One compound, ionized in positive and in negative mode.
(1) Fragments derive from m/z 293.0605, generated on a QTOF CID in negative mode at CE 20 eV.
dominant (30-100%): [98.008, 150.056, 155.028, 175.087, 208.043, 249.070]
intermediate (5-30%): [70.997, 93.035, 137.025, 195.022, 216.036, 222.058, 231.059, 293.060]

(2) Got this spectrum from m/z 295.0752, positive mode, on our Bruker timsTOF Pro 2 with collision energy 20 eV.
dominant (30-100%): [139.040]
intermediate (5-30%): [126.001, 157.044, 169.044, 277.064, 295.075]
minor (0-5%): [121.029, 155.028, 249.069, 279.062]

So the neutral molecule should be 294.0678 from 293.0605 as [M-H]-, 294.0679 from 295.0752 as [M+H]+.
1. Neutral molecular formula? C13H14N2O4S
2. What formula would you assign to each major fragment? from the [M+H]+ precursor, 277.064 C13H13N2O3S+; 169.044 C7H9N2OS+; 157.044 C6H9N2OS+; 139.040 C7H7O3+; 126.001 C5H4NOS+
3. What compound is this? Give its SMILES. Cc1ncsc1C(=O)N(C)Cc1cc(C(=O)O)c(C)o1
